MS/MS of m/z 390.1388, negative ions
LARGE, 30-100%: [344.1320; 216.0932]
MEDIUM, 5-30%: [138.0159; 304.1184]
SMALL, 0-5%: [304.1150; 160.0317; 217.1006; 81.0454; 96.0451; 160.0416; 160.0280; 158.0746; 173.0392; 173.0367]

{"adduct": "[M+HCOO]-", "formula": "C17H17F2N5O", "rdbe": "11", "smiles": "Cn1cc(C(=O)NC2CCN(c3c(F)cc(C#N)cc3F)CC2)cn1", "name": "N-[1-(4-cyano-2,6-difluorophenyl)piperidin-4-yl]-1-methyl-1H-pyrazole-4-carboxamide", "instrument": "Bruker timsTOF Pro 2", "collision_energy": "stepped 20/40/60 eV", "ccs": "194.0"}
